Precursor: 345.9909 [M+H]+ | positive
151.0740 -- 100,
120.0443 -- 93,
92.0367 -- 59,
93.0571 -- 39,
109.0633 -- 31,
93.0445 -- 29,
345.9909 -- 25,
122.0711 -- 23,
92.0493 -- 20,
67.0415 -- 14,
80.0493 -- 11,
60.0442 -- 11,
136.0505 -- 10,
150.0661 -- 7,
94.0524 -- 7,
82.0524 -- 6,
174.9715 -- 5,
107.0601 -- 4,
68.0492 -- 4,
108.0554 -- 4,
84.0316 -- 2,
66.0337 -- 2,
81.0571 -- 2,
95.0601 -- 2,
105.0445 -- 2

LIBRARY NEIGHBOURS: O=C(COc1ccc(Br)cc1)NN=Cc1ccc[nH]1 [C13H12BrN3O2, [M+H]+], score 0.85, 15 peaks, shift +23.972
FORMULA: C13H10Cl3N3O2
RDBE: 9
SMILES: c1(OCC(=O)NN=Cc2ccc[nH]2)c(Cl)cc(Cl)cc1Cl
INSTRUMENT: Orbitrap ID-X
COLLISION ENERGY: merged NCE 20/30/60
